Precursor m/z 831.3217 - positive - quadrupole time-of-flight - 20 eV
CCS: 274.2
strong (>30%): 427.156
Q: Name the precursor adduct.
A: [2M+Na]+
Q: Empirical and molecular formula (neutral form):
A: C20H22F2N4O3
Q: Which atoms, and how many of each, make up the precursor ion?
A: C40H44F4N8NaO6+
